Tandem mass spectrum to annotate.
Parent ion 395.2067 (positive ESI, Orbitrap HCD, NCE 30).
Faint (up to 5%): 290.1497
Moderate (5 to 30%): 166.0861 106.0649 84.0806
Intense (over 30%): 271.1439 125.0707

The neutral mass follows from [M+H]+ as 395.2067 - 1.0073 = 394.1994 Da.
5 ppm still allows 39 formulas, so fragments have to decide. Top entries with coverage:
C17H27ClN8O -0.5 ppm, 100%
C14H30N6O5S -1.1 ppm, 100%
C12H24F2N10O3 -1.7 ppm, 100%
C22H26N4O3 -2.7 ppm, 100%
Candidate C22H26N4O3 preferred (-2.7 ppm, RDBE 12); candidates such as C17H27ClN8O achieve the same coverage only with more heteroatom kinds.
Fragment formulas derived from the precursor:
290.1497 C15H20N3O3+, loss of C7H7N
271.1439 C16H19N2O2+, loss of C6H8N2O
166.0861 C9H12NO2+, loss of C13H15N3O
125.0707 C6H9N2O+, loss of C16H18N2O2
106.0649 C7H8N+, loss of C15H19N3O3
84.0806 C5H10N+, loss of C17H17N3O3; tetrahydropyridinium (piperidine type)
Cleaved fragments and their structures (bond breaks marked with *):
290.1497 *C(=O)CC(*)C(=O)N1CCC(Oc2ncc(CC)cn2)CC1
271.1439 *C1CCN(C(=O)C2CC(=O)N(c3ccccc3)C2)CC1
125.0707 *Oc1ncc(CC)cn1
106.0649 *CN(*)c1ccccc1
In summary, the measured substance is CCc1cnc(OC2CCN(C(=O)C3CC(=O)N(c4ccccc4)C3)CC2)nc1, of composition C22H26N4O3.
